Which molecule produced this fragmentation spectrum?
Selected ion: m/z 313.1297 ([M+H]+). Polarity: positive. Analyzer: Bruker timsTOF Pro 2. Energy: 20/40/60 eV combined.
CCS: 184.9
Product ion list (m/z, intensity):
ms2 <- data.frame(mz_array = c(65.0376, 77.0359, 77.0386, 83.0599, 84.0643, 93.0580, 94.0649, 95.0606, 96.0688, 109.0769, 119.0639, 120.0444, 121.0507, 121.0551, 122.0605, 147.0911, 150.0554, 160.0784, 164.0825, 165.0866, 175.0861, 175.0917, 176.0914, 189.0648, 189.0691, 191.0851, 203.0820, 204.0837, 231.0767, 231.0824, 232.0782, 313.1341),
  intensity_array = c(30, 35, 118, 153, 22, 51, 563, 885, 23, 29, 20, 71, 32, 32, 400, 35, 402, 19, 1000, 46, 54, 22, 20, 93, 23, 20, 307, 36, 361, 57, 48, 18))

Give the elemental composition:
C16H16N4O3
Does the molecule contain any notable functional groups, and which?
amide, phenol, benzene ring, pyrazole
Give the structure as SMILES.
Cc1cnn(Cc2cc(C(=O)Nc3c(C)cccc3O)no2)c1
